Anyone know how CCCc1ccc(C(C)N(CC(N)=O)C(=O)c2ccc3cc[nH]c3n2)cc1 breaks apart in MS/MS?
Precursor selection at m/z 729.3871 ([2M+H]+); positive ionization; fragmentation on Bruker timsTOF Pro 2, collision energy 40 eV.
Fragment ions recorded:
m/z I
147.1171 330
174.0667 231
202.0620 1000
219.0884 874
